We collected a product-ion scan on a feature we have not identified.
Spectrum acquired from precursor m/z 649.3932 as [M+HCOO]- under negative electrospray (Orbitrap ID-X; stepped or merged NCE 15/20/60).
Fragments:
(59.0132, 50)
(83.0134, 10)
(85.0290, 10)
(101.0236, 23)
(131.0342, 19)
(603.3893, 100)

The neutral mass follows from [M+HCOO]- as 649.3932 - 44.9982 = 604.3950 Da.
Exam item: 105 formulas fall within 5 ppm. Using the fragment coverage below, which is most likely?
C22H54FN10O6P +0.1 ppm, 100%
C34H63Cl2O2P +1.2 ppm, 100%
C27H56F3N4O5P +1.6 ppm, 100%
C35H56O8 -4.2 ppm, 100%
Result: C35H56O8 (-4.2 ppm, RDBE 8). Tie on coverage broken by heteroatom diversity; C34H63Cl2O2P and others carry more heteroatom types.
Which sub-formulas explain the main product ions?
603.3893 C35H55O8-, loss of formic acid from the adduct (CH2O2)
131.0342 C5H7O4-, loss of C31H50O6
101.0236 C4H5O3-, loss of C32H52O7
85.0290 C4H5O2-, loss of C32H52O8
83.0134 C4H3O2-, loss of C32H54O8
59.0132 C2H3O2-, loss of C34H54O8; acetate or sugar cross-ring ion
Pieces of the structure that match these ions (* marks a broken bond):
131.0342 *C1OCC(O)C(O)C1O
101.0236 *CC(O)C(O)C(*)O
Predicted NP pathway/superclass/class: Terpenoids > Triterpenoids > Ursane and Taraxastane triterpenoids
The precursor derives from ziyuglycoside II (C35H56O8), SMILES CC1CCC2(C(=O)O)CCC3(C)C(=CCC4C5(C)CCC(OC6OCC(O)C(O)C6O)C(C)(C)C5CCC43C)C2C1(C)O.
Caveat: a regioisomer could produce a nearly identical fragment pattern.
